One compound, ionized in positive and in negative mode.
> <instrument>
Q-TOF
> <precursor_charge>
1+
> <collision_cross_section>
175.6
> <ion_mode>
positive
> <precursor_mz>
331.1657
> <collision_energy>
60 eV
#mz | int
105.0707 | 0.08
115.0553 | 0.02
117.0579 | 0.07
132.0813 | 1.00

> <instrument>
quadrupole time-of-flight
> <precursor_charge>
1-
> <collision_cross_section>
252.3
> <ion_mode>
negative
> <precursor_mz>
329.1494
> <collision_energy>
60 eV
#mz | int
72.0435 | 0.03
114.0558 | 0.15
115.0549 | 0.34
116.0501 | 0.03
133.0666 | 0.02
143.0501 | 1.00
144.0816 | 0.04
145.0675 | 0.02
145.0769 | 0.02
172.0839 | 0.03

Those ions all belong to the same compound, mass 330.1584 from 331.1657 as [M+H]+, 330.1567 from 329.1494 as [M-H]-.
Formula	C18H22N2O4
Fragments	from the [M+H]+ precursor, 132.0813 C9H10N+, 117.0579 C8H7N+, 105.0707 C8H9+
Name	2-[2-(2-acetyl-1,2,3,4-tetrahydroisoquinolin-1-yl)-N-cyclopropylacetamido]acetic acid
Smiles	CC(=O)N1CCc2ccccc2C1CC(=O)N(CC(=O)O)C1CC1
